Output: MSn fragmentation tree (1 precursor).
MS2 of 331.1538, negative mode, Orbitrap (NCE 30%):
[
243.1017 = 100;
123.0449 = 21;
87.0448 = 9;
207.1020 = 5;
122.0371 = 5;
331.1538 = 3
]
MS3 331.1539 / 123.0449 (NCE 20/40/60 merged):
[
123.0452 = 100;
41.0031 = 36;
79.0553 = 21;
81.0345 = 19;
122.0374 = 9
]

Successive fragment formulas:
C19H23O5-, minus C12H16O3 gives C7H7O2-
Adduct	[M-H]-
Formula	C19H24O5
Smiles	Cc1cc(O)cc(Oc2cc(C)c(CC(O)C(C)(C)O)c(O)c2)c1
